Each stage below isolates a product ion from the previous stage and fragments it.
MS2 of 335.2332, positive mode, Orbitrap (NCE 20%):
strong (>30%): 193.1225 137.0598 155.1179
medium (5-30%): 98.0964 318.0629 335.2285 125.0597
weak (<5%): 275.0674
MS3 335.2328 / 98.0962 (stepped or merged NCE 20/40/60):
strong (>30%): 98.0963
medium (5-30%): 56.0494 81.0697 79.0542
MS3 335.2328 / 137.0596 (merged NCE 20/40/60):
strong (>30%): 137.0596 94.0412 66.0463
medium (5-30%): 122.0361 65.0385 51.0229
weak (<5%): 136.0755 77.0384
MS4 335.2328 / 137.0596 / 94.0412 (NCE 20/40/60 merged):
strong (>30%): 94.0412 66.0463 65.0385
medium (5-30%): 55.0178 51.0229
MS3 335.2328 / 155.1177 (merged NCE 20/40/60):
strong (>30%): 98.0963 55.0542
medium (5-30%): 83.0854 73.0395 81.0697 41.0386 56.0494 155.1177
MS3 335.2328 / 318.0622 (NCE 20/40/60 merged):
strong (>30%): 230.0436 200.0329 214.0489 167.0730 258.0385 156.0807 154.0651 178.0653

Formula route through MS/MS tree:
C19H31N2O3+, minus C13H19NO3 gives C6H12N+
C19H31N2O3+, minus C11H22N2O gives C8H9O2+, minus C2H3O gives C6H6O+
C19H31N2O3+, minus C11H16O2 gives C8H15N2O+
Question: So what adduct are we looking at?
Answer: [M+H]+
Question: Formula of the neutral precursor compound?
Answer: C19H30N2O3
Question: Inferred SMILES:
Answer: CCCCOc1ccc(CNC(=O)NC2CCCCC2)cc1OC
